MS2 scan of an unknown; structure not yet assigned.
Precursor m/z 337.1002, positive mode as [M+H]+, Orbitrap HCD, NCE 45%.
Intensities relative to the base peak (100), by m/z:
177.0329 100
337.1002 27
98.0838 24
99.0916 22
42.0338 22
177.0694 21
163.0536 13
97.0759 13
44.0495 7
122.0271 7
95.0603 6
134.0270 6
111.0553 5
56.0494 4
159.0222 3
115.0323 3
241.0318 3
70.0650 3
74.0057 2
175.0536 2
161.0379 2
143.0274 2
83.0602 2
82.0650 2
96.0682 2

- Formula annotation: C11H20N4O4S2
- SMILES: Cc1nc(S(=O)(=O)N2CCCN(S(C)(=O)=O)CC2)cn1C
